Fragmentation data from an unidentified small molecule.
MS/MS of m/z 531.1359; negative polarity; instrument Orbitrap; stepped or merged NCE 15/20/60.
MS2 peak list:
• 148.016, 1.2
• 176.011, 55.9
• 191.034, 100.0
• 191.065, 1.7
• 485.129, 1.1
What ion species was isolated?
[M+HCOO]-
Elemental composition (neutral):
C21H26O13
Q: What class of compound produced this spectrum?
Coumarins and derivatives
Please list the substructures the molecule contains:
alcohol, methoxy, glycoside, benzene ring
Canonical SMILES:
COc1cc2ccc(=O)oc2cc1OC1OC(COC2OCC(O)C(O)C2O)C(O)C(O)C1O
Compound:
Fabiatrin
